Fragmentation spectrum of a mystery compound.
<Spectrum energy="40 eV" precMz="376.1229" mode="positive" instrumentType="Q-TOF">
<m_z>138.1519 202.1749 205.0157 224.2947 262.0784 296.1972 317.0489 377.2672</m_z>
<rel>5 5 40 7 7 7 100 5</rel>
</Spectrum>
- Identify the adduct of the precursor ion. [M+Na]+
- What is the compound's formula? C15H20FN5O2S
- Annotation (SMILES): CCN(C)S(=O)(=O)NC1CCc2nnc(-c3ccc(F)cc3)n2C1
- Which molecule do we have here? ethyl({[3-(4-fluorophenyl)-5H,6H,7H,8H-[1,2,4]triazolo[4,3-a]pyridin-6-yl]sulfamoyl})methylamine
